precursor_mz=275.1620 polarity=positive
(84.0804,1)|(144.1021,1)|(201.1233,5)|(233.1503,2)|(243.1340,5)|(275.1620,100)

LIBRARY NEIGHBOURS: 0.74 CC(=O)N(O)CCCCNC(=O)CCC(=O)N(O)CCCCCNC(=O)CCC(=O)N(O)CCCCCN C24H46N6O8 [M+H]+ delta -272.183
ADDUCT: [M+Na]+
NEUTRAL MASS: 252.1725
FORMULA: C15H24O3
CLASS: Fatty Acyls / Fatty acids and conjugates
SMILES: C=C(C=CC(CCC(=O)O)C(C)C)CCC(C)=O
INSTRUMENT: Orbitrap ID-X
COLLISION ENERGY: NCE 20
